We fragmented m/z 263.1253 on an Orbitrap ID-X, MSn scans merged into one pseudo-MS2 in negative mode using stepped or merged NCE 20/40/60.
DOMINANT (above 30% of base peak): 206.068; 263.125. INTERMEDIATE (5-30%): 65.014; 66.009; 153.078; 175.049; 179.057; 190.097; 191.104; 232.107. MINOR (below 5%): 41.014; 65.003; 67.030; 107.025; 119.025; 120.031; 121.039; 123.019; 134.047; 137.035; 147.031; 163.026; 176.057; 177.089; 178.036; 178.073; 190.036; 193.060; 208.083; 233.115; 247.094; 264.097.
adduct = [M-H]-
formula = C11H16N6O2
fragments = 233.115 C10H13N6O-, 232.107 C10H12N6O-, 206.068 C8H8N5O2-, 191.104 C8H11N6-, 190.097 C8H10N6-, 179.057 C7H7N4O2-, 175.049 C7H5N5O-, 153.078 C6H9N4O-
smiles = COCc1cc(=O)n2[nH]c(N3CCNCC3)nc2n1
